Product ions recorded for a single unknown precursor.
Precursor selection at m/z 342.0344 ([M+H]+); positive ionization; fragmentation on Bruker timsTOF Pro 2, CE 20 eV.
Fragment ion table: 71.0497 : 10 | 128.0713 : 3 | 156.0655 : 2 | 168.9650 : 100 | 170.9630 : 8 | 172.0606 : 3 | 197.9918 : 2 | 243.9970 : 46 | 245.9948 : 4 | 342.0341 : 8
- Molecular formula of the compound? C14H16BrNO4
- Structure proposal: O=C(O)CN(Cc1cccc(Br)c1)C(=O)C1CCCO1
- Can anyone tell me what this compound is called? 2-{N-[(3-bromophenyl)methyl]-1-[(2S)-oxolan-2-yl]formamido}acetic acid
